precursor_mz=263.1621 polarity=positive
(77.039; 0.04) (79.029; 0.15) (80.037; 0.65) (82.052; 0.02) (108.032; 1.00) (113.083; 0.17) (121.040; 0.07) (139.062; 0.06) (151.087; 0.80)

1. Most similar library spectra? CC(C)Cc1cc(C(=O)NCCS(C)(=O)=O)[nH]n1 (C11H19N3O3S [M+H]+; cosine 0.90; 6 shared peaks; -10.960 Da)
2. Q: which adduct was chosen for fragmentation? [M+H]+
3. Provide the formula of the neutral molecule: C12H18N6O
4. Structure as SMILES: Cc1nc(NC(=O)c2cc(CC(C)C)n[nH]2)n(C)n1
5. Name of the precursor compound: N-(1,3-dimethyl-1H-1,2,4-triazol-5-yl)-3-(2-methylpropyl)-1H-pyrazole-5-carboxamide
6. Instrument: Bruker timsTOF Pro 2
7. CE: 60 eV
8. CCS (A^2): 164.1
